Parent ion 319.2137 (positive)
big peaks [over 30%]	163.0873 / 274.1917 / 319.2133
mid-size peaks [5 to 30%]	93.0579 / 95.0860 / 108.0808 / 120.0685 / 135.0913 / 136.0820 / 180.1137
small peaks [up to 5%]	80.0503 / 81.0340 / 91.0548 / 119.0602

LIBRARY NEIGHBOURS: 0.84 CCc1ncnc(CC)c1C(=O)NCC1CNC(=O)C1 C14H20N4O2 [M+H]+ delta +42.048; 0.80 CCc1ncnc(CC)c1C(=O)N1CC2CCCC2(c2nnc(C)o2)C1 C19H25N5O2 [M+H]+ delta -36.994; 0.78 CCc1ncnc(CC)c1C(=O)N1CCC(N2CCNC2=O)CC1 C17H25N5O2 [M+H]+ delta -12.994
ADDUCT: [M+H]+
FORMULA: C17H26N4O2
SMILES: C(C)c1ncnc(CC)c1C(=O)NCC1CCC(C(N)=O)CC1
INSTRUMENT: Bruker timsTOF Pro 2
COLLISION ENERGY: 20/40/60 eV combined
